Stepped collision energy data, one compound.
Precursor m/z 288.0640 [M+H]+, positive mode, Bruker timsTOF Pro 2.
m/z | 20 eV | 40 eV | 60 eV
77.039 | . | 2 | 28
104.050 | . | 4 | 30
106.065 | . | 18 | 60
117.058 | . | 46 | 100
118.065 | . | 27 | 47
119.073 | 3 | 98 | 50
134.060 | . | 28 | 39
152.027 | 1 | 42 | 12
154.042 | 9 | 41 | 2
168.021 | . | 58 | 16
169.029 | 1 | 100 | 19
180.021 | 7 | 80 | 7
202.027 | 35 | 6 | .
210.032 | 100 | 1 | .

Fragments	210.032 C10H9ClNO2+, 202.027 C8H9ClNO3+, 180.021 C9H7ClNO+, 168.021 C8H7ClNO+, 154.042 C8H9ClN+, 152.027 C8H7ClN+, 77.039 C6H5+
Formula	C12H14ClNO5
Name	2-[2-chloro-4-(2-methoxypropanamido)phenoxy]acetic acid
Smiles	COC(C)C(=O)Nc1ccc(OCC(=O)O)c(Cl)c1
